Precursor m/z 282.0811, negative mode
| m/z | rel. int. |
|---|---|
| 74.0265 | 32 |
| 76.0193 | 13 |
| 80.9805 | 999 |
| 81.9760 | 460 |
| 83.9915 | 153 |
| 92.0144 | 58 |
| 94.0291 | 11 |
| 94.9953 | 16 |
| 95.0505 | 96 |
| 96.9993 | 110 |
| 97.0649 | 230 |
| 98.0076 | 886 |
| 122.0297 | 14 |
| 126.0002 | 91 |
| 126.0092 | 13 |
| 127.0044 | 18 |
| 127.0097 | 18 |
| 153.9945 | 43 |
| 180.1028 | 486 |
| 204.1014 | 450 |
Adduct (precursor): [M-H]-. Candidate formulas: C13H17NO4S (+1.9 ppm), C10H18FNO5S (-2.1 ppm), C10H21NO4S2 (-10.0 ppm); 27 CHNOPSFCl formulas within 10 ppm. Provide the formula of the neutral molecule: C13H17NO4S. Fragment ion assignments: 126.0002 C5H4NOS-; 98.0076 C4H4NS-; 97.0649 C6H9O-; 96.9993 C4H3NS-; 95.0505 C6H7O-; 80.9805 C4HS-; 74.0265 C2H4NO2-. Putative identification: 5-[2-(cyclohexyloxy)acetamido]thiophene-3-carboxylic acid. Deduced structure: O=C(COC1CCCCC1)Nc1cc(C(=O)O)cs1. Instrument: Bruker timsTOF Pro 2. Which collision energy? 60 eV. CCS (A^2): 169.1.
